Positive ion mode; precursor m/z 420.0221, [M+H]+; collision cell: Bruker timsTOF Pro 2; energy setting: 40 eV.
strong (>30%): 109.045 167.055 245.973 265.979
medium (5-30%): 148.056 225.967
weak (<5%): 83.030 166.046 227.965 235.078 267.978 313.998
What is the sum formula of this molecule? C17H14BrF4NO2. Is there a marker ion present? 109.045 = fluorobenzyl. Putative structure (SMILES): O=C(Cc1ccc(F)cc1)NC(CO)c1ccc(Br)cc1C(F)(F)F.
